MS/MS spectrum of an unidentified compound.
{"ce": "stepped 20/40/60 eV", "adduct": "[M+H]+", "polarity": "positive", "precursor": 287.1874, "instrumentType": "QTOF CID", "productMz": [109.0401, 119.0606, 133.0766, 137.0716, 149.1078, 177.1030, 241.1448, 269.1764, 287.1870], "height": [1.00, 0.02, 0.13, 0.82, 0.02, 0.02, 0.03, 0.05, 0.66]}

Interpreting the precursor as [M+H]+ gives M = 287.1874 - 1.0073, i.e. 286.1801 Da.
The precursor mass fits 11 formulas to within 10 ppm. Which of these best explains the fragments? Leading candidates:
C13H23FN4O2 -1.3 ppm, 88%
C8H24ClFN8 +1.7 ppm, 89%
C16H22N4O +2.7 ppm, 100%
Discriminating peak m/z 269.1764: C16H22N4O explains as C16H21N4+; C8H24ClFN8 has no candidate.
On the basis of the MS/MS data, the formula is C16H22N4O (+2.7 ppm; 8 rings and double bonds).
Interpretation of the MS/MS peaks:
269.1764 C16H21N4+, loss of water (H2O)
137.0716 C7H9N2O+, loss of C9H14N2
133.0766 C8H9N2+, loss of C8H14N2O
109.0401 C5H5N2O+, loss of C11H18N2
The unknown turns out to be 1-ethyl-N-{2-[ethyl(methyl)amino]phenyl}-3-methyl-1H-pyrazole-5-carboxamide; its formula is C16H22N4O and its SMILES is Cc1cc(C(=O)Nc2ccccc2N(C)CC)n(CC)n1.
